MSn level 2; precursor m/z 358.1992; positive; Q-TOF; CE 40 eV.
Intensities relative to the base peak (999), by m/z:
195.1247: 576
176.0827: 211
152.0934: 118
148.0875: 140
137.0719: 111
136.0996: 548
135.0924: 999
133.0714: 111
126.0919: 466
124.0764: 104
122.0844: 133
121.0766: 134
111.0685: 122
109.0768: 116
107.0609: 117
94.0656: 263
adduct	[M+H]+
formula	C17H23N7O2
smiles	COC1CN(Cc2cc(-c3cnn(C)c3C)no2)CC1c1cn(C)nn1
